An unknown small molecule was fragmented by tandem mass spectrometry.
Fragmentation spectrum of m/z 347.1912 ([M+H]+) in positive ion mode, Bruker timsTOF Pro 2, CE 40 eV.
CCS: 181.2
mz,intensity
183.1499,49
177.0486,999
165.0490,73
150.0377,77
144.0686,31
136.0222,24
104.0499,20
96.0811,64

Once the [M+H]+ adduct is accounted for, M = 347.1912 - 1.0073 = 346.1839 Da.
Mass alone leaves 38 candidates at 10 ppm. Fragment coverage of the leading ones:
C12H25F3N4O4 +3.3 ppm, 75%
C18H26N4OS +3.4 ppm, 100%
C10H22N10O4 +4.0 ppm, 90%
C17H28ClFN2O2 +4.6 ppm, 83%
C11H23FN10S +7.9 ppm, 96%
Assigned: C18H26N4OS; ppm error +3.4; rings + double bonds 8.
Annotated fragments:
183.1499 C10H19N2O+, loss of C8H8N2S
177.0486 C9H9N2S+, loss of C9H18N2O
165.0490 C8H9N2S+, loss of C10H18N2O
96.0811 C6H10N+, loss of C12H17N3OS
It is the C18H26N4OS compound drawn as c1(C2CC2)nc2sccn2c1CN1CCCC(NC(=O)C(C)C)C1.
